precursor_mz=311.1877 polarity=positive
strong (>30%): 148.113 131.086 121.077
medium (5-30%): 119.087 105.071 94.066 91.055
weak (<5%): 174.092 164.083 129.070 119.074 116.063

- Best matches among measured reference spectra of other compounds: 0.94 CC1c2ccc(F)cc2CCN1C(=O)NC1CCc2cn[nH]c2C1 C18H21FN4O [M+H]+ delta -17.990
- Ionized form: [M+H]+
- Anyone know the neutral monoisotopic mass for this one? 310.1794
- Candidate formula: C18H22N4O
- Formula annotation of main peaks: 148.113 C10H14N+, 131.086 C10H11+, 129.070 C10H9+, 121.077 C7H9N2+, 119.087 C9H11+, 105.071 C8H9+, 94.066 C6H8N+, 91.055 C7H7+
- Index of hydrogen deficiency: 10
- Substructures: urea; benzene ring; pyrazole
- Structure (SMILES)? CC1c2ccccc2CCN1C(=O)NC1CCc2cn[nH]c2C1
- Name: 1-methyl-N-(4,5,6,7-tetrahydro-1H-indazol-6-yl)-1,2,3,4-tetrahydroisoquinoline-2-carboxamide
- Instrument: Bruker timsTOF Pro 2
- Which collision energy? 40 eV
- Collision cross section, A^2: 178.0
